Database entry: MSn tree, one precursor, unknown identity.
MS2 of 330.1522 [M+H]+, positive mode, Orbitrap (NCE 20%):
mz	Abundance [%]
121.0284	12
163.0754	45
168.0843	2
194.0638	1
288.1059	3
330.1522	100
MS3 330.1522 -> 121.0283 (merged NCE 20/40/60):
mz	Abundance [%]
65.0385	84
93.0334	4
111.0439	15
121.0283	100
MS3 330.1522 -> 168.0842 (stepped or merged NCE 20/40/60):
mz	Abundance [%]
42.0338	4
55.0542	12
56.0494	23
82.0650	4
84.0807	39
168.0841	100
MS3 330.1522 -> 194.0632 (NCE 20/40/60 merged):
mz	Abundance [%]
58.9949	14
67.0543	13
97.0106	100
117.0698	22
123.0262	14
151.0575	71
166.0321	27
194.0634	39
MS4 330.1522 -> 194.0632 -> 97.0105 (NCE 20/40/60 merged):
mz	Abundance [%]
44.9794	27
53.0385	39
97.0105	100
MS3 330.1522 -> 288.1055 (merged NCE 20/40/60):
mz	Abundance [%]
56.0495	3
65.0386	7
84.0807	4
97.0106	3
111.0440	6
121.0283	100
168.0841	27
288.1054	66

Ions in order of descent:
C19H24NO2S+ -(C12H19NS)-> C7H5O2+
C19H24NO2S+ -(C10H10O2)-> C9H14NS+
C19H24NO2S+ -(C9H12O)-> C10H12NOS+ -(C5H7NO)-> C5H5S+
C19H24NO2S+ -(C3H6)-> C16H18NO2S+
- Deduce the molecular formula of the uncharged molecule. C19H23NO2S
- Structure, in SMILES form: CC(C)Oc1ccc(C(=O)N2CCC(c3ccsc3)CC2)cc1
